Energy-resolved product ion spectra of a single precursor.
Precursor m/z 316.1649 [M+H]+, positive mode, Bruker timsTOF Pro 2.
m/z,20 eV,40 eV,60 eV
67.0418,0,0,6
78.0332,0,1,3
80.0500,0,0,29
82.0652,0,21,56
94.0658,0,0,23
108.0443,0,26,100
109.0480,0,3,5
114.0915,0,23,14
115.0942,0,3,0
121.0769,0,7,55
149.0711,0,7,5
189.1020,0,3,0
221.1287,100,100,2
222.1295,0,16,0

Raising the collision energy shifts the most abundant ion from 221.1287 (C12H17N2O2+) to 108.0443 (C6H6NO+).
1. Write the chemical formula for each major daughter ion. 221.1287 C12H17N2O2+, 121.0769 C7H9N2+, 114.0915 C6H12NO+, 108.0443 C6H6NO+, 94.0658 C6H8N+, 82.0652 C5H8N+, 80.0500 C5H6N+
2. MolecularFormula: C17H21N3O3
3. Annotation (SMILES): C1C(OC)CN(C(=O)c2[nH]ccc2C)C1COc1cccnc1
